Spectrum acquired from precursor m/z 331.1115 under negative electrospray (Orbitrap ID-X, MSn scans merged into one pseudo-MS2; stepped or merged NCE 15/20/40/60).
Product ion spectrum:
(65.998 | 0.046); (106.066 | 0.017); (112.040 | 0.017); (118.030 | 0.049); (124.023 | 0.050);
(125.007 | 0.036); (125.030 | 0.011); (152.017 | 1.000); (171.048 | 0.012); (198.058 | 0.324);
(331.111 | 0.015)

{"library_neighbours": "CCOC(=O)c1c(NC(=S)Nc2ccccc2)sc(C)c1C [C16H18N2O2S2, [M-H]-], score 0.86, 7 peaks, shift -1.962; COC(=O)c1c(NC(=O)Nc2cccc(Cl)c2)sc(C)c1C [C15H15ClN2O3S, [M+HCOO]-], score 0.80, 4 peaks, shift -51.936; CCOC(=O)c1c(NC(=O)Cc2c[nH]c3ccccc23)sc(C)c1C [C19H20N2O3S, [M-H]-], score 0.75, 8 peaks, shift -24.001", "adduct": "[M-H]-", "candidate_formulas": "C10H14F6N6 (+1.1 ppm), C17H20N2O3S (-2.1 ppm), C7H16ClF3N10 (-3.7 ppm); 38 CHNOPSFCl formulas within 5 ppm", "formula": "C17H20N2O3S", "rdbe": "9", "name": "ethyl 4,5-dimethyl-2-[(2-toluidinocarbonyl)amino]-3-thiophenecarboxylate", "smiles": "CCOC(=O)c1c(NC(=O)Nc2ccccc2C)sc(C)c1C"}
